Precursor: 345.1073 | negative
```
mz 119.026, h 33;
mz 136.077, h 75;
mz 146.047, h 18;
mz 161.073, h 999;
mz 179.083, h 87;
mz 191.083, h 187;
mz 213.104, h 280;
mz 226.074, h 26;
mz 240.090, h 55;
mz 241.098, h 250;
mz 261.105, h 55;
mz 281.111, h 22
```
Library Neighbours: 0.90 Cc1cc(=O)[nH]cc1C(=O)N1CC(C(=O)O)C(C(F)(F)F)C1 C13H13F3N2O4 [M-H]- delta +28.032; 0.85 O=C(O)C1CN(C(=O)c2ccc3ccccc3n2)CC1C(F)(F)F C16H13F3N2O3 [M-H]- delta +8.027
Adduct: [M-H]-
Formula: C15H17F3N2O4
Fragments: 241.098 C14H13N2O2-, 191.083 C10H11N2O2-, 161.073 C9H9N2O-
Smiles: CC(C)c1cc(C(=O)N2CC(C(=O)O)C(C(F)(F)F)C2)cc(O)n1
Instrument: Bruker timsTOF Pro 2
Collision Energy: 40 eV
Ccs: 174.8
